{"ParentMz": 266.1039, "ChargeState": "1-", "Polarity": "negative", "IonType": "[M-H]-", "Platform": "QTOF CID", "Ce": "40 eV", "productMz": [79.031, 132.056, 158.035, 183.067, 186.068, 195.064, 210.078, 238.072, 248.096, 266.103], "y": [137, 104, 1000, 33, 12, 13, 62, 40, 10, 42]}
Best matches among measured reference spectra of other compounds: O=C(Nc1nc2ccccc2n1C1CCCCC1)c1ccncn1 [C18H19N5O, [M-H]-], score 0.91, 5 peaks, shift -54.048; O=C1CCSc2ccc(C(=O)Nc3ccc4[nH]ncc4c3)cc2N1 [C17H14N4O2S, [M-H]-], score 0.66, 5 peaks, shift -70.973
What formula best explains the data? C14H13N5O
Q: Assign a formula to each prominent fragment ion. 238.072 C12H8N5O-; 210.078 C11H8N5-; 158.035 C8H4N3O-; 132.056 C7H6N3-; 79.031 C4H3N2-
Rings/DBs: 11
Which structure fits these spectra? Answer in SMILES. c1cncnc1C(=O)Nc1nc2ccccc2n1CC
